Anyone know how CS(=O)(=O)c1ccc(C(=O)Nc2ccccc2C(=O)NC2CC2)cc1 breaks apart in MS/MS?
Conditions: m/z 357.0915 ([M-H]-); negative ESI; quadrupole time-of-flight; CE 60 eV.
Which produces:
strong (>30%): 78.987 [CH3O2S-] 139.994 [C6H4O2S-] 155.017 [C7H7O2S-]
medium (5-30%): 63.964 [O2S-] 76.032 [C6H4-] 118.031 [C7H4NO-] 145.041 [C8H5N2O-] 234.079
CCS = 185.8
